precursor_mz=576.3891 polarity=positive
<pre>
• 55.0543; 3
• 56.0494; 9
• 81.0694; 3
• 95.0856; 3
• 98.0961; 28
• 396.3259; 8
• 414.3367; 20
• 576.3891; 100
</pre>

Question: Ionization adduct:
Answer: [M+H]+
Question: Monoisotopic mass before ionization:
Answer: 575.3822
Question: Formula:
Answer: C33H53NO7
Question: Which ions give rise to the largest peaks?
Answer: 414.3367 C27H44NO2+, 396.3259 C27H42NO+, 98.0961 C6H12N+, 95.0856 C7H11+, 81.0694 C6H9+, 56.0494 C3H6N+
Question: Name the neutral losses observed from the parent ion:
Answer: C6H10O5 (an anhydrohexose) to 414.3367; C6H12O6 (a hexose) to 396.3259
Question: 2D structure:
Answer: O(C1CCC2C(=O)CC3C4CCC5C(C)C6CCC(C)CN6CC5C4CC3C2(C)C1)C1OC(CO)C(O)C(O)C1O
Question: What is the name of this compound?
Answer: 6-oxocevan-2-yl hexopyranoside
Question: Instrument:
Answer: Orbitrap ID-X, MSn scans merged into one pseudo-MS2
Question: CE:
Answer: merged NCE 20/40/60/75
